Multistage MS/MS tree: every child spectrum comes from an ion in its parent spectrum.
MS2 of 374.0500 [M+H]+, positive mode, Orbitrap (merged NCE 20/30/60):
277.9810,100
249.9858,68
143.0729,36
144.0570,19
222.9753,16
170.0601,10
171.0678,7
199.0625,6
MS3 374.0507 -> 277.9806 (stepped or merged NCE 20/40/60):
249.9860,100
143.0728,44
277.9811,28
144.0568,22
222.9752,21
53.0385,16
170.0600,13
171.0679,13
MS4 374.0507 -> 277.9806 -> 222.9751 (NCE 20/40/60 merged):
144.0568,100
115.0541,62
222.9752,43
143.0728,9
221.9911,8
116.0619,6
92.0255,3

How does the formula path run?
C17H17BrN3O2+ -(C5H8N2)-> C12H9BrNO2+ -(C2HNO)-> C10H8BrO+
Neutral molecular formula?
C17H16BrN3O2
Name:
N-(3-bromophenyl)-5-[(3,5-dimethyl-1H-pyrazol-1-yl)methyl]-2-furamide
Structure, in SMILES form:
c1cc(Br)cc(NC(=O)c2ccc(Cn3nc(C)cc3C)o2)c1
